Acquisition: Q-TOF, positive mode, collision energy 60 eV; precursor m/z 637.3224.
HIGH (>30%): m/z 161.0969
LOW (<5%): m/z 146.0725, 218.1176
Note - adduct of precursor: [2M+H]+
What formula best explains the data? C17H22N2O4
Annotated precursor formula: C34H45N4O8+
Structure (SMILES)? CC(C)(C)c1ccc(C(=O)NCC(=O)NC2COC(=O)C2)cc1
